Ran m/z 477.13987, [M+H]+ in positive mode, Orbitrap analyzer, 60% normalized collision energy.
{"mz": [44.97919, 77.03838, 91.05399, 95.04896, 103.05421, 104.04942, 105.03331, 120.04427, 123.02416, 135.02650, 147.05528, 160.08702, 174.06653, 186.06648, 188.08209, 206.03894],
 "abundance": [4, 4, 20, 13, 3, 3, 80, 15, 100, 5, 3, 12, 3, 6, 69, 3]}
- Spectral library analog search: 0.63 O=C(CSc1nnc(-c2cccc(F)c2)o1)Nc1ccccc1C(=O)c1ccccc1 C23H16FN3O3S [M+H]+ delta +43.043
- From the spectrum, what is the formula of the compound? C25H21FN4O3S
- What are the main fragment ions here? 188.08209 C10H10N3O+, 186.06648 C10H8N3O+, 160.08702 C9H10N3+, 123.02416 C7H4FO+, 120.04427 C7H6NO+, 105.03331 C7H5O+, 95.04896 C6H7O+, 91.05399 C7H7+
- Are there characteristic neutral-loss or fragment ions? 105.03331 = benzoyl; 77.03838 = phenyl
- Proposed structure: COc1ccccc1-n1c(CNC(=O)c2ccccc2F)nnc1SCC(=O)c1ccccc1
